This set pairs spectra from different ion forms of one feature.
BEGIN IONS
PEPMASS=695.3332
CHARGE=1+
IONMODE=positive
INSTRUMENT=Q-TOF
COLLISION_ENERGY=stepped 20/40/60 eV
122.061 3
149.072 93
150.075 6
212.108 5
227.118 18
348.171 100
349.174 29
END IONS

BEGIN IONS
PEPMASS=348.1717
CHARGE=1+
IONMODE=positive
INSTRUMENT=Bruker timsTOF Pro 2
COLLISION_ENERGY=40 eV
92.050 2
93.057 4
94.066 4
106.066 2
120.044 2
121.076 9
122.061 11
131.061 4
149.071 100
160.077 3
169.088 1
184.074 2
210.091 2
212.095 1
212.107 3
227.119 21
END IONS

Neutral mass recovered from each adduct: 347.1630 from 695.3332 as [2M+H]+; 347.1644 from 348.1717 as [M+H]+.
{"formula": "C21H21N3O2", "fragments": "from the [2M+H]+ precursor, 348.171 C21H22N3O2+; 227.118 C14H15N2O+; 212.108 C14H14NO+; 149.072 C8H9N2O+", "smiles": "COc1ccc2[nH]cc(C3=CCN(C(=O)c4ccc(C)nc4)CC3)c2c1"}
